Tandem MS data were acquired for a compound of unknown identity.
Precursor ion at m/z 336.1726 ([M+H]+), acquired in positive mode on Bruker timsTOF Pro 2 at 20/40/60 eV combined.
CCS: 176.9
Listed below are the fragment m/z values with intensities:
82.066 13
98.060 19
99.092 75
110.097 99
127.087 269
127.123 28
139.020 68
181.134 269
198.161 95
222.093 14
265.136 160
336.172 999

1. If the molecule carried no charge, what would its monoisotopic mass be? 335.1645
2. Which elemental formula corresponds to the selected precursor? C17H23FN3O3+
3. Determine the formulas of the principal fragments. 265.136 C14H18FN2O2+, 127.087 C6H11N2O+, 110.097 C7H12N+
4. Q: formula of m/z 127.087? C6H11N2O+
5. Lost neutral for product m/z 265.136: C3H5NO
6. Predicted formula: C17H22FN3O3
7. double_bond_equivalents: 8
8. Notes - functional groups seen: amide; lactam; phenol; tertiary amine; benzene ring; piperidine; aryl fluoride
9. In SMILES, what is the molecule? CN1CCC(N2CCC(NC(=O)c3c(O)cccc3F)CC2)C1=O
10. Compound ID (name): 2-fluoro-6-hydroxy-N-[1-(1-methyl-2-oxopyrrolidin-3-yl)piperidin-4-yl]benzamide
